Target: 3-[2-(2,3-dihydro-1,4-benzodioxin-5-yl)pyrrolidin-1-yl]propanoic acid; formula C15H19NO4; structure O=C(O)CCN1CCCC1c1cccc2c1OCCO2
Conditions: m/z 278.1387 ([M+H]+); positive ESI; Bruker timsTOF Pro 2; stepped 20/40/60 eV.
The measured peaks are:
# over 30%
189.0916 [C12H13O2+],278.1392 [C15H20NO4+]
# 5 to 30%
174.0680 [C11H10O2+],117.0702 [C9H9+],115.0546 [C9H7+],118.0416 [C8H6O+],149.0601 [C9H9O2+],91.0544 [C7H7+]
CCS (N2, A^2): 158.7
